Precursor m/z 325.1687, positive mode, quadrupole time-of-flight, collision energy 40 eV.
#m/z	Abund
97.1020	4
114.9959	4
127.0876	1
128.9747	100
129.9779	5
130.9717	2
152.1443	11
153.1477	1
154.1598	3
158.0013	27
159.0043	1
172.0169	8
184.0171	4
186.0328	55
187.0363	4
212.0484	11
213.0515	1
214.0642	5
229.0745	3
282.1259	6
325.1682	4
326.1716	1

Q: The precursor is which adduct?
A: [M+H]+
Q: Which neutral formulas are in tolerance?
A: C13H18F2N8 (-2.5 ppm), C16H30Cl2O2 (-2.7 ppm), C17H25ClN2O2 (+3.0 ppm), C11H20N10S (+6.5 ppm), C14H29ClN2O2S (-7.4 ppm); 33 CHNOPSFCl formulas within 10 ppm
Q: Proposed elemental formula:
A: C17H25ClN2O2
Q: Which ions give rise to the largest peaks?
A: 212.0484 C10H11ClNO2+; 172.0169 C7H7ClNO2+; 158.0013 C6H5ClNO2+; 152.1443 C10H18N+; 128.9747 C5H2ClO2+
Q: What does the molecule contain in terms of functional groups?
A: amide; tertiary amine; furan; aryl chloride
Q: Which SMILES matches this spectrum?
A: O=C(c1ccc(Cl)o1)N1CCCN(CC2CCCCC2)CC1
